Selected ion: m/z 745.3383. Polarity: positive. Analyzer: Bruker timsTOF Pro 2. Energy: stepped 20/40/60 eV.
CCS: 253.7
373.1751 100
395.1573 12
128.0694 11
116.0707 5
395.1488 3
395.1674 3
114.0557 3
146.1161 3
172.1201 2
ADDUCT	[2M+H]+
NEUTRAL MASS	372.1661
FORMULA	C18H23F3N2O3
PRECURSOR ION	C36H47F6N4O6+
FRAGMENTS	128.0694 C6H10NO2+; 116.0707 C5H10NO2+
SMILES	COCC1CN(C(=O)NC2CC2c2ccccc2C(F)(F)F)CC(C)O1
